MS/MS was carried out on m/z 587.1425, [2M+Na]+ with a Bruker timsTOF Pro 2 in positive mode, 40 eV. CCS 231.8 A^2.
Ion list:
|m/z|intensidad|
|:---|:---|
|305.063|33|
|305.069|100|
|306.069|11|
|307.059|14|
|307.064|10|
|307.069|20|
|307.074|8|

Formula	C13H15ClN2O3
